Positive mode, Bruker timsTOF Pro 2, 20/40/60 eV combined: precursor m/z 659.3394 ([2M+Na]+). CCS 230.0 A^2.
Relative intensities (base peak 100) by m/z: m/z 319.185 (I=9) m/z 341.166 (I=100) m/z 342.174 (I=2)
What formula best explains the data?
C15H24F2N2O3
